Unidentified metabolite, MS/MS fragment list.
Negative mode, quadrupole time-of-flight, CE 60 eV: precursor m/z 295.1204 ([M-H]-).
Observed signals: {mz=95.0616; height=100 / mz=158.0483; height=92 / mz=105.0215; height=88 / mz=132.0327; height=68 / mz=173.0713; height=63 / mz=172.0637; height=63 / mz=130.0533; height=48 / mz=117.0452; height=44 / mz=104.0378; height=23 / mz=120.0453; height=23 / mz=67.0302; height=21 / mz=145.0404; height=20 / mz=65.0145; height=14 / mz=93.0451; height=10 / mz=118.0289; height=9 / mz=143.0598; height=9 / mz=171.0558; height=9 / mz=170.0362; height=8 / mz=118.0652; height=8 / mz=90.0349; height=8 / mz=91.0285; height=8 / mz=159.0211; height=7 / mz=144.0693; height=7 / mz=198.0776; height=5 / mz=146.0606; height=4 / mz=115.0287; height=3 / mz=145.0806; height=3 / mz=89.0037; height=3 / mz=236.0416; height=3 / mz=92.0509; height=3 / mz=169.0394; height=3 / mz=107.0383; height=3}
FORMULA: C16H16N4O2
SMILES: n1cc(C(=O)Nc2ccc3nc(C4CC4)oc3c2)cn1CC
NAME: N-(2-cyclopropyl-1,3-benzoxazol-6-yl)-1-ethyl-1H-pyrazole-4-carboxamide
